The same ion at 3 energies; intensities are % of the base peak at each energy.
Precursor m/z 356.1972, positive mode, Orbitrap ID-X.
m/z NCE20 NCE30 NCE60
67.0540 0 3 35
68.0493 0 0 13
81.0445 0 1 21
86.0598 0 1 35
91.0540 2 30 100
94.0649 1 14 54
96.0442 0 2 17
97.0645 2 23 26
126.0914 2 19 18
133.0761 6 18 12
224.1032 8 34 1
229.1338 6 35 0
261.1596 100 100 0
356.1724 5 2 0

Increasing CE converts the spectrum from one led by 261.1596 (C15H21N2O2+) to one led by 91.0540 (C7H7+).
Adduct	[M+H]+
Fragments	261.1596 C15H21N2O2+, 229.1338 C14H17N2O+, 133.0761 C8H9N2+, 126.0914 C7H12NO+, 97.0645 C6H9O+, 96.0442 C5H6NO+, 94.0649 C6H8N+, 91.0540 C7H7+
Formula	C20H25N3O3
Smiles	COC1CC(COc2cccnc2)N(CC(=O)NCc2ccccc2)C1
